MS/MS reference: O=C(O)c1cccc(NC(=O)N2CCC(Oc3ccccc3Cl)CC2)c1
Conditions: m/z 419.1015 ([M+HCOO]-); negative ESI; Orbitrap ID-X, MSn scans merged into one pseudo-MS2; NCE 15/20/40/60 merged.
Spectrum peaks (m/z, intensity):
- S (above 30% of base peak): 126.9954 373.0960 245.0930
- M (5-30%): 92.0504 162.0196
- W (below 5%): 201.1032
